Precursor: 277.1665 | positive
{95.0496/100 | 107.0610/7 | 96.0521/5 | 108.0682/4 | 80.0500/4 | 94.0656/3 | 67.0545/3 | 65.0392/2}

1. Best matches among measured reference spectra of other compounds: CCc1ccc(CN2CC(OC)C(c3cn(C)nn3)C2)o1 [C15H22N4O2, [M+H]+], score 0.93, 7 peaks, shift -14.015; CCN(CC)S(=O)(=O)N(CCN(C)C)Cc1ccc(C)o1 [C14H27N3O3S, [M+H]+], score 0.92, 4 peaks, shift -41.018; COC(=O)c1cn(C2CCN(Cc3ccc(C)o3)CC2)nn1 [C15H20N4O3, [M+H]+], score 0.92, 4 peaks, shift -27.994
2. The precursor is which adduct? [M+H]+
3. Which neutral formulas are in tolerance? C11H21FN4O3 (-2.0 ppm), C14H20N4O2 (+2.2 ppm), C14H28OS2 (+3.9 ppm), C9H20F4N4O (+6.9 ppm); 8 CHNOPSFCl formulas within 10 ppm
4. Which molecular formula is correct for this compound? C14H20N4O2
5. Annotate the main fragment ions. 108.0682 C6H8N2+, 107.0610 C6H7N2+, 95.0496 C6H7O+, 94.0656 C6H8N+, 80.0500 C5H6N+
6. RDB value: 7
7. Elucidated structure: COC1CN(Cc2ccc(C)o2)CC1c1cn(C)nn1
8. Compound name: 4-[(3S,4S)-4-methoxy-1-[(5-methylfuran-2-yl)methyl]pyrrolidin-3-yl]-1-methyl-1H-1,2,3-triazole
9. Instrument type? Bruker timsTOF Pro 2
10. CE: 60 eV
11. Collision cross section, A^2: 164.6
